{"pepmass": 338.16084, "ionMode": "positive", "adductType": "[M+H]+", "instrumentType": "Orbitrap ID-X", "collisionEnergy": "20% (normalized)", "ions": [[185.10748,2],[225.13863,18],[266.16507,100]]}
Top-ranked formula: C18H19N5O2. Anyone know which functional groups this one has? carboxylic acid; benzene ring; pyridine; pyrrolidine. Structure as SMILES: C1(n2cc(C(=O)O)nn2)CCN(c2cc(CC)nc3ccccc23)C1.
